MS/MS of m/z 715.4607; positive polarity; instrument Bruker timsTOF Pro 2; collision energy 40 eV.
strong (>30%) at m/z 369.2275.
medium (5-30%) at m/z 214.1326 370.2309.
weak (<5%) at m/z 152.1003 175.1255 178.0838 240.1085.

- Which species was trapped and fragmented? [2M+Na]+
- what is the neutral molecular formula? C19H30N4O2
- Can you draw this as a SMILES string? COCC1(CNC(=O)NCc2ccc(C)nc2N2CCCC2)CCC1
- Identity: 3-{[1-(methoxymethyl)cyclobutyl]methyl}-1-{[6-methyl-2-(pyrrolidin-1-yl)pyridin-3-yl]methyl}urea
